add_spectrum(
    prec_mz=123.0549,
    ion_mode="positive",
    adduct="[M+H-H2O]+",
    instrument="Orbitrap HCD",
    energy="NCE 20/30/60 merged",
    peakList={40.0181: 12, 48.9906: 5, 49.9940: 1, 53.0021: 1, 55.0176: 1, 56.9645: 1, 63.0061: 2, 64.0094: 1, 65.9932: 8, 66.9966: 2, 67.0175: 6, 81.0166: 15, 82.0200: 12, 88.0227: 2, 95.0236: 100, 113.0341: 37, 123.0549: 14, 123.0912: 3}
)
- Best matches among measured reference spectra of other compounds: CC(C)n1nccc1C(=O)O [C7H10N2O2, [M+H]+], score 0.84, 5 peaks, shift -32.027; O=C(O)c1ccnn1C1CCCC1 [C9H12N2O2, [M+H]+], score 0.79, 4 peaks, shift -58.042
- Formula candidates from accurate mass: C6H8N2O2 (-2.8 ppm)
- Identify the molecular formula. C6H8N2O2
- What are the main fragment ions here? 95.0236 C4H3N2O+
- What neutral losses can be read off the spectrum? C2H4 (ethylene) to 95.0236
- What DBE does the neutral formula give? 4
- Present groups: carboxylic acid; pyrazole
- Proposed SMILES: CCn1ccc(C(=O)O)n1
